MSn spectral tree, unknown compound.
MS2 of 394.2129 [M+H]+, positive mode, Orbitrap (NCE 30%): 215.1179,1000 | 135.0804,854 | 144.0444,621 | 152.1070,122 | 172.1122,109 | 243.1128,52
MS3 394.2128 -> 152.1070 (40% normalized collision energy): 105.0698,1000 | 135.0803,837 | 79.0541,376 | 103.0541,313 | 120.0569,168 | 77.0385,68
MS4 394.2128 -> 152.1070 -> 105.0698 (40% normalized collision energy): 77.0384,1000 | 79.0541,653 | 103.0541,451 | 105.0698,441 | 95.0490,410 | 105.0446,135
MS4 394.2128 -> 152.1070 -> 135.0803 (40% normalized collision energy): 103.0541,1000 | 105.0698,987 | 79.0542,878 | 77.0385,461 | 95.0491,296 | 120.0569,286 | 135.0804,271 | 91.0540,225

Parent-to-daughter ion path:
C23H28N3O3+ -(C14H14N2O2)-> C9H14NO+ -(CH5NO)-> C8H9+
C23H28N3O3+ -(C14H14N2O2)-> C9H14NO+ -(H3N)-> C9H11O+
Q: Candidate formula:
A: C23H27N3O3
Q: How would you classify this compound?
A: Organic acids and derivatives / Carboxylic acids and derivatives
Q: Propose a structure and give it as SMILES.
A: COc1ccc(CCNC(=O)C(NC(=O)c2cc3ccccc3[nH]2)C(C)C)cc1
Q: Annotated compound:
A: EiM08-08651
